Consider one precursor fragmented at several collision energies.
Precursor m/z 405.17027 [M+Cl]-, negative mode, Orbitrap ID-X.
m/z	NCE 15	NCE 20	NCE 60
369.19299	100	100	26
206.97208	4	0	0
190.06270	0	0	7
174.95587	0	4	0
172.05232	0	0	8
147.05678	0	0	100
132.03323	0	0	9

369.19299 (C20H25N4O3-) rules the low-energy spectrum, and 147.05678 (C8H7N2O-) rules the high-energy one.
Fragments	369.19299 C20H25N4O3-; 147.05678 C8H7N2O-
Formula	C20H26N4O3
Smiles	O=c1[nH]c2ccc(C(=O)NC3CCN(C(=O)C4CCCCC4)C3)cc2n1C
